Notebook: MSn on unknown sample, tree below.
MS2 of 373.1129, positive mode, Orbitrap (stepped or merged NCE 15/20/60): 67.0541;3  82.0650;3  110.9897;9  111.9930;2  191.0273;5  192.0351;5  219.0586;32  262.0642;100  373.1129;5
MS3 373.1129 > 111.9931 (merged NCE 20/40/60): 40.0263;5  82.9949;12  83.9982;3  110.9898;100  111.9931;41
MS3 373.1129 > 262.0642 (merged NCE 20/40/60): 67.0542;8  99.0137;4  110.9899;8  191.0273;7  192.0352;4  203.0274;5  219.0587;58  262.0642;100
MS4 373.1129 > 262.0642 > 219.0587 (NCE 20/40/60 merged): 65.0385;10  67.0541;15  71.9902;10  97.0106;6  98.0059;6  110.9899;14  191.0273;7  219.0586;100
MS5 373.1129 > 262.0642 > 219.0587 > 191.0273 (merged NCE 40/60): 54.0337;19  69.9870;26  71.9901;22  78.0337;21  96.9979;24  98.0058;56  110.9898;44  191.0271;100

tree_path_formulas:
C18H18FN4O2S+ -(C6H6FN)-> C12H12N3O2S+ -(CHNO)-> C11H11N2OS+ -(C2H4)-> C9H7N2OS+
1. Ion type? [M+H]+
2. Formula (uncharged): C18H17FN4O2S
3. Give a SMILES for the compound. O=C(Nc1ccc(F)cc1)N1CCC(c2nnc(-c3ccco3)s2)CC1
